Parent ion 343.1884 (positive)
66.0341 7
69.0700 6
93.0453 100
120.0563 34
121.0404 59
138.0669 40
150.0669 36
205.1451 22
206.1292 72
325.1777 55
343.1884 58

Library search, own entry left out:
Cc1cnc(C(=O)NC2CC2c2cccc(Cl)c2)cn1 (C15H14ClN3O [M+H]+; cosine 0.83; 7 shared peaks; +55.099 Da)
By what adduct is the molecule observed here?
[M+H]+
What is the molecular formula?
C17H22N6O2
Loss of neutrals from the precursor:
H2O (water) to 325.1777
Structure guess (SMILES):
Cc1cnc(C(=O)NCC(NC(=O)c2cnc(C)cn2)C(C)C)cn1
Instrument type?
Bruker timsTOF Pro 2
Collision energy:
20/40/60 eV combined
Collision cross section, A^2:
185.8
